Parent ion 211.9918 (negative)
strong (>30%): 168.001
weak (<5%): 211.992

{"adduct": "[M-H]-", "formula": "C9H5ClFNO2", "precursor_ion": "C9H4ClFNO2-", "smiles": "O=C(O)c1[nH]c2ccc(F)cc2c1Cl", "name": "3-chloro-5-fluoro-1H-indole-2-carboxylic acid", "instrument": "Orbitrap ID-X, MSn scans merged into one pseudo-MS2", "collision_energy": "NCE 15/20/40/60 merged"}
